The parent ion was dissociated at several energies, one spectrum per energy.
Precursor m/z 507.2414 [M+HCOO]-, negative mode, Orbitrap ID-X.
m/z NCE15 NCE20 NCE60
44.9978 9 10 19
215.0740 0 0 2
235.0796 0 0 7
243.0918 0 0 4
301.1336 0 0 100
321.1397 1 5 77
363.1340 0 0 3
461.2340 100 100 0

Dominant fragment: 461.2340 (C27H30FN4O2-) at low energy, 301.1336 (C20H17N2O-) at high energy.
fragments: 461.2340 C27H30FN4O2-; 301.1336 C20H17N2O-
formula: C27H31FN4O2
smiles: O=C(NCCN1CCCC1)c1cc(-c2ccc(CN3CCOCC3)cc2)nc2ccc(F)cc12
